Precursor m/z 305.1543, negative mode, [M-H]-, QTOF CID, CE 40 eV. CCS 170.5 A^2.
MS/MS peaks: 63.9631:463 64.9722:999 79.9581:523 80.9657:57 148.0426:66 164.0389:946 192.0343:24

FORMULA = C13H26N2O4S
SMILES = N(C(C(=O)O)C(C)CC)S(=O)(=O)N(C)C1CCCCC1
